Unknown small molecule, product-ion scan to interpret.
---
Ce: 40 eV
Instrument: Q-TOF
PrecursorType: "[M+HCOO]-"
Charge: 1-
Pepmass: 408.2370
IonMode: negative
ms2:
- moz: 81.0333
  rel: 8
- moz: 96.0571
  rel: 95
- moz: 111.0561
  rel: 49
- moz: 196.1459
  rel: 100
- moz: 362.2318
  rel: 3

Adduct [M+HCOO]- -> M = 408.2370 - 44.9982 = 363.2388 Da
Accurate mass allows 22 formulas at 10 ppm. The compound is C17H29N7O2 (+1.4 ppm, 7 rings plus double bonds).
Peak-by-peak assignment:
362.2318 C17H28N7O2-, loss of formic acid from the adduct (CH2O2)
196.1459 C10H18N3O-, loss of C8H12N4O3
111.0561 C5H7N2O-, loss of C13H23N5O3
96.0571 C4H6N3-, loss of C14H24N4O4
81.0333 C5H5O-, loss of C13H25N7O3
Portions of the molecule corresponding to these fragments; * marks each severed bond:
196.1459 *N1CCN(C(=O)N2CCCCC2)CC1
96.0571 *n1cnnc1CC
Pretty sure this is N-[2-(3-ethyl-4H-1,2,4-triazol-4-yl)ethyl]-4-(piperidine-1-carbonyl)piperazine-1-carboxamide, C17H29N7O2, SMILES CCc1nncn1CCNC(=O)N1CCN(C(=O)N2CCCCC2)CC1.
Remember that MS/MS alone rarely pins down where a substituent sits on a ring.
